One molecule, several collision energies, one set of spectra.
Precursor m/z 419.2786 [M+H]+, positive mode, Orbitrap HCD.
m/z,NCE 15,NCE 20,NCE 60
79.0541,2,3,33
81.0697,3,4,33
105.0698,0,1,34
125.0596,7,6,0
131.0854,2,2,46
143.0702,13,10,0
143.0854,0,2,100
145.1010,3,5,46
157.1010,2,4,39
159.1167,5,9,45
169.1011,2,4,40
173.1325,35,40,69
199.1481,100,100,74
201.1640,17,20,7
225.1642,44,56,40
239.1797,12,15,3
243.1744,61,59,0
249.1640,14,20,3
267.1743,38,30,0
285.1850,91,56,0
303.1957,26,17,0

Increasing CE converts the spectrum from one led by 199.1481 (C15H19+) to one led by 143.0854 (C11H11+).
Formula	C25H38O5
Class	Lactones
Smiles	CCC(C)(C)C(=O)OC1CC(C)C=C2C=CC(C)C(CCC3CC(O)CC(=O)O3)C21
Name	simvastatin
